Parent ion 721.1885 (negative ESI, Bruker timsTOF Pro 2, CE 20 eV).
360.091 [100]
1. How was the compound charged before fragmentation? [2M-H]-
2. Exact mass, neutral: 361.0984
3. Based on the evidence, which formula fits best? C18H19NO5S
4. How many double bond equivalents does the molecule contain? 10
